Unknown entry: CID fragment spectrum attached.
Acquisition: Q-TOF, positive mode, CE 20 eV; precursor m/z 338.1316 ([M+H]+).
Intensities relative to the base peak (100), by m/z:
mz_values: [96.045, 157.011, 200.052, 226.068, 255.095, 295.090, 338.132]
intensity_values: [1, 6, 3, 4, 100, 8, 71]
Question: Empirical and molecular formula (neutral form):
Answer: C16H17F2N3O3
Question: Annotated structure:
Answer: Cc1cc(CN2CCN(C(=O)c3c(F)ccc(O)c3F)CC2)on1
